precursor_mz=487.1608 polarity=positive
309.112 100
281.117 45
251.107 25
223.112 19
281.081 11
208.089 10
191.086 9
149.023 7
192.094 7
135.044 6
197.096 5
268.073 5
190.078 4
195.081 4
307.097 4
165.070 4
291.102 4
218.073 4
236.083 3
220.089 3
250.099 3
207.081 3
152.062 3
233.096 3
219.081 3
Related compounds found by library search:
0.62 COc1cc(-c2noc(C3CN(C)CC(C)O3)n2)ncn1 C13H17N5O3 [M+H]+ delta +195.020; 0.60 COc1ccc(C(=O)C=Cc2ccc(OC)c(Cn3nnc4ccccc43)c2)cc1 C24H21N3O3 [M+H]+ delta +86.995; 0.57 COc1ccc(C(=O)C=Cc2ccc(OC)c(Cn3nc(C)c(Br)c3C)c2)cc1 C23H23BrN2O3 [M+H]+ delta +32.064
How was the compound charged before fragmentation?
[M+H-H2O]+
Molecular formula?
C25H28O11
Fragment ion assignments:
309.112 C19H17O4+, 281.117 C18H17O3+, 251.107 C17H15O2+
What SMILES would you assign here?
C(O)(CCOC1OC(CO)C(O)C(O)C1O)c1cc(OC)c2oc(-c3ccc4c(c3)OCO4)cc2c1
Literature-reported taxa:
Styrax obassis
Which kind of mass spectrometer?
Orbitrap ID-X, MSn scans merged into one pseudo-MS2
Energy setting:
NCE 15/20/40/60 merged
